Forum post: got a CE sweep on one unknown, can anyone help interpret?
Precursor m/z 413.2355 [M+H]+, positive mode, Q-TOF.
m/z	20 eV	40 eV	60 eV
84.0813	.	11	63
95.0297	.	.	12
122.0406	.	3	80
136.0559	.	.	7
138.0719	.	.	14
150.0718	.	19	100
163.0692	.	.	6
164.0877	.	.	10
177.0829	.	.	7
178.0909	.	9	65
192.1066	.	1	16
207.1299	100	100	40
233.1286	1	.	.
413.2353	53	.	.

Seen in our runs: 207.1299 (C12H16FN2+) tops the low-energy scan, 150.0718 (C9H9FN+) tops the high-energy scan.
Fragments: 207.1299 C12H16FN2+, 192.1066 C11H13FN2+, 178.0909 C10H11FN2+, 164.0877 C10H11FN+, 150.0718 C9H9FN+, 138.0719 C8H9FN+, 122.0406 C7H5FN+, 95.0297 C6H4F+
Formula: C23H29FN4O2
Smiles: Cc1ccc(NC(=O)CN(C)C(=O)C(C)N2CCN(c3ccc(F)cc3)CC2)cc1
Name: 2-[4-(4-fluorophenyl)piperazin-1-yl]-N-methyl-N-{[(4-methylphenyl)carbamoyl]methyl}propanamide
